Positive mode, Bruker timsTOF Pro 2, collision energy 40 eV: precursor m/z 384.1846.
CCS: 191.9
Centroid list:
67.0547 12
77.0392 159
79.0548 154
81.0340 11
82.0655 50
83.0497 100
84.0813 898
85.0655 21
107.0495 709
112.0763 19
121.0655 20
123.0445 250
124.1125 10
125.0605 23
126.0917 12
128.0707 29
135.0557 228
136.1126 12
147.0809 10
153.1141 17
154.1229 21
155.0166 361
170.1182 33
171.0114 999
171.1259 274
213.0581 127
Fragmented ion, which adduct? [M+H]+. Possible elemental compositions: C19H29NO5S (+1.8 ppm), C20H22FN5O2 (+4.1 ppm), C17H26FN5O2S (-4.7 ppm), C13H27F2N7S2 (+9.3 ppm); 62 CHNOPSFCl formulas within 10 ppm. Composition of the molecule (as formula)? C19H29NO5S. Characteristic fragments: 77.0392 = phenyl. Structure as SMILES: Cc1cc(S(=O)(=O)N2CC(C)(C)OC3(CCOC3)C2)ccc1OC(C)C.
